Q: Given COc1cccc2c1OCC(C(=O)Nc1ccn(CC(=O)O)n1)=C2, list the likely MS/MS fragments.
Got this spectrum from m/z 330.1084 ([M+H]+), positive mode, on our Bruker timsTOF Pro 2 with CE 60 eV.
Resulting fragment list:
large (above 30% of base peak): 161.0606	146.0372	129.0341	122.0355	118.0422	101.0392
medium (5-30%): 252.0780	222.0666	189.0558	157.0293	152.0466	131.0502	115.0549	103.0547	102.0466	91.0544	90.0467	89.0396	81.0459	77.0395
CCS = 183.7
